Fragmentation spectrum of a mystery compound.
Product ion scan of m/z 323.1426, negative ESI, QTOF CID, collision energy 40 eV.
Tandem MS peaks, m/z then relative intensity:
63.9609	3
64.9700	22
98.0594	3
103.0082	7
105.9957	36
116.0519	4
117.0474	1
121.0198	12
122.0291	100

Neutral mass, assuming [M-H]-: 323.1426 + 1.0073 = 324.1499 Da.
41 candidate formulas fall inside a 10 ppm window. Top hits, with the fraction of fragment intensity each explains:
C10H25N6O2PS +0.4 ppm, 98%
C9H21FN8O2S +2.0 ppm, 100%
C16H24N2O3S -2.7 ppm, 100%
C13H25FN2O4S -6.3 ppm, 94%
Coverage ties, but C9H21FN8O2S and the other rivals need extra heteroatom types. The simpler C16H24N2O3S is right (-2.7 ppm; RDBE 6).
Fragment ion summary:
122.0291 C3H8NO2S-, loss of C13H15NO
121.0198 C3H7NO2S-, loss of C13H16NO
116.0519 C8H6N-, loss of C8H17NO3S
105.9957 C2H4NO2S-, loss of C14H19NO
103.0082 C3H5NOS-, loss of C13H18NO2
64.9700 HO2S-, loss of C16H22N2O
63.9609 O2S-, loss of C16H23N2O
Everything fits CC(C)NS(=O)(=O)Cc1ccccc1CNC(=O)C1CCC1, a C16H24N2O3S molecule.
